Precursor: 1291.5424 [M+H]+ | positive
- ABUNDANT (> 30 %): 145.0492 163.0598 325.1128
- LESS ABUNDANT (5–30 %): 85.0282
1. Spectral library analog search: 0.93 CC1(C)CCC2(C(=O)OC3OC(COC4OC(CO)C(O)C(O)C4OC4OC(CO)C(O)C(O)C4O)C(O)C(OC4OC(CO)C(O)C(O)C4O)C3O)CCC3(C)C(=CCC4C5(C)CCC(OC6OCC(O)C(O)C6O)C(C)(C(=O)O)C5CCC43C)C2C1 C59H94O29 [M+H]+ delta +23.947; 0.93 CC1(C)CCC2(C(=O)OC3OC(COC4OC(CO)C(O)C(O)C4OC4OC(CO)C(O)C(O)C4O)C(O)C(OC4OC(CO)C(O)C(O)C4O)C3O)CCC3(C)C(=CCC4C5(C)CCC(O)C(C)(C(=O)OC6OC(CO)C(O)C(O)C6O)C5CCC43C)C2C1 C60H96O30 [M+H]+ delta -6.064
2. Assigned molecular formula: C56H90O33
3. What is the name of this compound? Rebaudioside m
4. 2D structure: C=C1CC23CCC4C(C)(C(=O)OC5OC(CO)C(O)C(OC6OC(CO)C(O)C(O)C6O)C5OC5OC(CO)C(O)C(O)C5O)CCCC4(C)C2CCC1(OC1OC(CO)C(O)C(OC2OC(CO)C(O)C(O)C2O)C1OC1OC(CO)C(O)C(O)C1O)C3
5. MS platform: Orbitrap ID-X
6. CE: NCE 20
